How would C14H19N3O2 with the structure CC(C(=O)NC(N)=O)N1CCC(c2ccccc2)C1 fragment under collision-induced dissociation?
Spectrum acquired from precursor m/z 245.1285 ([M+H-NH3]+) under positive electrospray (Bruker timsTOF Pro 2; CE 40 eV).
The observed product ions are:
strong (>30%): 91.0547 [C7H7+] 131.0859 [C10H11+] 174.1278 [C12H16N+]
medium (5-30%): 99.0560 [C4H7N2O+] 103.0553 [C8H7+] 105.0708 [C8H9+] 116.0617 [C9H8+] 129.0700 [C10H9+]
